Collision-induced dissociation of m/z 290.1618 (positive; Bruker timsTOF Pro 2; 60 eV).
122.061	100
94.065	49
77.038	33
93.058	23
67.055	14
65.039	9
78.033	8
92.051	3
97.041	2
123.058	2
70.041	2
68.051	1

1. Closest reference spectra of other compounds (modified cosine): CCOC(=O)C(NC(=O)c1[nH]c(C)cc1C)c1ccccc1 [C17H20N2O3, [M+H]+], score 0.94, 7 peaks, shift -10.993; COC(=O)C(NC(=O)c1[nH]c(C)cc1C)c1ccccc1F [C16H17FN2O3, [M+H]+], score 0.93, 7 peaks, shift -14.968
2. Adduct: [M+H]+
3. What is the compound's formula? C14H19N5O2
4. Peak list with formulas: 122.061 C7H8NO+, 94.065 C6H8N+, 77.038 C6H5+
5. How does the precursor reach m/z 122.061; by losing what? C7H12N4O
6. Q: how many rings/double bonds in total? 8
7. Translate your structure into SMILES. Cc1ccn(C)c1C(=O)N1CCC(O)(Cn2ccnn2)C1
